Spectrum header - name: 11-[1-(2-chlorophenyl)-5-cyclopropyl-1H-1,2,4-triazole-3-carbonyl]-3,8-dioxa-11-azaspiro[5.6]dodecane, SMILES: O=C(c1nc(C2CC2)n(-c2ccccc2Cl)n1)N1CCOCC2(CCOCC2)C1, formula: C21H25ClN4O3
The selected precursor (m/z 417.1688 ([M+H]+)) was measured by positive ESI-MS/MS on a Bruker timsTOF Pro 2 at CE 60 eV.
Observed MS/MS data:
#ProductMz | norm. int. | annotation
99.0001 | 128 | 
111.0001 | 181 | C6H4Cl+
123.0001 | 79 | 
139.0062 | 112 | 
151.0065 | 757 | 
179.0014 | 113 | 
245.0599 | 359 | 
246.0449 | 999 | C12H9ClN3O+
